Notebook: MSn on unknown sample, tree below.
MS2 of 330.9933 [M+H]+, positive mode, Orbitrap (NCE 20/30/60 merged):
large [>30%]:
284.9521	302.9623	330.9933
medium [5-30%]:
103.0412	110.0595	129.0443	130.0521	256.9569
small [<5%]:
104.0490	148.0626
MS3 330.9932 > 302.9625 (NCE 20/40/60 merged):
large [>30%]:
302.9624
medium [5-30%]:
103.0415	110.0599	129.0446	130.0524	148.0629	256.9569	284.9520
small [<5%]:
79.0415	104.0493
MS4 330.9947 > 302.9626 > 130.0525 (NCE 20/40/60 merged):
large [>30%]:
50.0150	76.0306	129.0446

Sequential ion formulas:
C11H12IN2O2+ -(C2H4)-> C9H8IN2O2+ -(CH2IO2)-> C8H6N2+
Formula: C11H11IN2O2
Smiles: CCOC(=O)c1nc2ccc(C)cn2c1I
